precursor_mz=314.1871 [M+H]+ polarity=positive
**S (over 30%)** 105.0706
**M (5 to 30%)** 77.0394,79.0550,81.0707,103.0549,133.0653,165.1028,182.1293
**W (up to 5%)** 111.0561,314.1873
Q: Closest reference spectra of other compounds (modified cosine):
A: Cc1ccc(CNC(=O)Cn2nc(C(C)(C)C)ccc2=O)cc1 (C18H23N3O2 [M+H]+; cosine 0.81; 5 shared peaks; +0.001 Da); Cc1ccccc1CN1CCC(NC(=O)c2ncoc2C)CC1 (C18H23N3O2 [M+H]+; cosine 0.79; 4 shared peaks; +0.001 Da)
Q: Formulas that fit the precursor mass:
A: C12H29Cl2N5 (-0.6 ppm), C18H23N3O2 (+2.5 ppm), C14H29ClFNO3 (-6.9 ppm), C13H21F2N7 (-9.0 ppm), C12H28ClN3O4 (+9.5 ppm); 25 CHNOPSFCl formulas within 10 ppm
Q: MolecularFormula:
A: C18H23N3O2
Q: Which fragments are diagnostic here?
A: 77.0394 = phenyl
Q: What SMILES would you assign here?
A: Cc1noc(C2CCC(NC3COCc4ccccc43)CC2)n1
Q: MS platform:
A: Bruker timsTOF Pro 2
Q: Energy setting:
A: 20/40/60 eV combined
Q: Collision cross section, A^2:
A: 182.7
